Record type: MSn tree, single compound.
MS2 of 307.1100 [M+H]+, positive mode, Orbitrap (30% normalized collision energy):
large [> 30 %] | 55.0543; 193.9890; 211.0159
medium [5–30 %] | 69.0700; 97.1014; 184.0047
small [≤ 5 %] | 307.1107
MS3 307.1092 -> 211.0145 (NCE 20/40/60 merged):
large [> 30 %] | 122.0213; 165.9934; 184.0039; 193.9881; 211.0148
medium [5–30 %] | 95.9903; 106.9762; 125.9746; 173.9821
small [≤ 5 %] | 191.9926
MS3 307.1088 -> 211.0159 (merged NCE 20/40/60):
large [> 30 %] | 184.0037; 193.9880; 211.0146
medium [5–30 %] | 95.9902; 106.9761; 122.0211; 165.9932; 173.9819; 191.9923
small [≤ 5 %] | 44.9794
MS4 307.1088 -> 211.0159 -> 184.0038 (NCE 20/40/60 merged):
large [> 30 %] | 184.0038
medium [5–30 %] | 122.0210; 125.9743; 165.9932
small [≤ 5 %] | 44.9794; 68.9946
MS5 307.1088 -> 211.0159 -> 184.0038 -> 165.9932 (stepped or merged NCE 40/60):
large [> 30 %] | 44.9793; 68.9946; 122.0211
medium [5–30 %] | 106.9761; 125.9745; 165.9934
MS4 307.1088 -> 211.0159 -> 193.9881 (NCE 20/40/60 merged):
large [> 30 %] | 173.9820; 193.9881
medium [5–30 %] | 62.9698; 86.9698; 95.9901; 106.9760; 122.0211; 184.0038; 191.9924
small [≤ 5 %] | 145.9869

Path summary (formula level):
C13H18F3N2OS+ -(C7H12)-> C6H6F3N2OS+ -(CHN)-> C5H5F3NOS+ -(H2O)-> C5H3F3NS+
C13H18F3N2OS+ -(C7H12)-> C6H6F3N2OS+ -(H3N)-> C6H3F3NOS+
Deduce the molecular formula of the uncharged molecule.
C13H17F3N2OS
Report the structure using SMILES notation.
CCC1(CNC(=O)Cc2nc(C(F)(F)F)cs2)CCC1
